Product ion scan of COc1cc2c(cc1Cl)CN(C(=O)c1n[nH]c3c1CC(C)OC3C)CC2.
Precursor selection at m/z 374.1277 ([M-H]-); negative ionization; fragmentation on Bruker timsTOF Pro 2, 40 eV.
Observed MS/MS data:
intense: 180.022 [C9H7ClNO-], 330.101 [C17H17ClN3O2-]
moderate: 107.061 [C6H7N2-], 149.072 [C8H9N2O-], 207.008, 313.095, 315.078, 374.126 [C19H21ClN3O3-]
Collision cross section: 213.1
